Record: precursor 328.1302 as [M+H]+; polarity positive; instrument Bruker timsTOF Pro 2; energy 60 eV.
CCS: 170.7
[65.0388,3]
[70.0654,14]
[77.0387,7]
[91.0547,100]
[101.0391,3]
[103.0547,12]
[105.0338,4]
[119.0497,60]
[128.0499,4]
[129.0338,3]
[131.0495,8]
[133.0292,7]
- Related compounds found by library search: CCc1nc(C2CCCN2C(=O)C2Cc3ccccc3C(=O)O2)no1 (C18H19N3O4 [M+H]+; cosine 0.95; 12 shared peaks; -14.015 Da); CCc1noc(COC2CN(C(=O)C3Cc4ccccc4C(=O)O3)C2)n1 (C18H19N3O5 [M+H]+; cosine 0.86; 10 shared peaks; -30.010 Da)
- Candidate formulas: C17H17N3O4 (+3.1 ppm), C11H18N7O3P (+6.3 ppm), C12H17F4N3O3 (+7.1 ppm), C12H15F2N7O2 (-8.0 ppm); 50 CHNOPSFCl formulas within 10 ppm
- What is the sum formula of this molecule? C17H17N3O4
- Which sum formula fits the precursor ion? C17H18N3O4+
- List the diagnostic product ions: 105.0338 = benzoyl; 91.0547 = benzyl/tropylium; 77.0387 = phenyl; 70.0654 = pyrrolinium (proline/pyrrolidine immonium)
- Elucidated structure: Cc1nc(C2CCCN2C(=O)C2Cc3ccccc3C(=O)O2)no1
